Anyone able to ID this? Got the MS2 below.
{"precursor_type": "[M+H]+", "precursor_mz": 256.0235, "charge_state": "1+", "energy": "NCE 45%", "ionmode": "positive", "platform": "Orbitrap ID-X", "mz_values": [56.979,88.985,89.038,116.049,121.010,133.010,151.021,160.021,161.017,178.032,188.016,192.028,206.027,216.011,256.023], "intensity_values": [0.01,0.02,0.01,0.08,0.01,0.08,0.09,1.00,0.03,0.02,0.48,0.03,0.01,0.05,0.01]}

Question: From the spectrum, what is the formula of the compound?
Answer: C11H7F2NO2S
Question: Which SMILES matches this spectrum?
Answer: O=C(O)c1sc(-c2ccccc2)nc1C(F)F
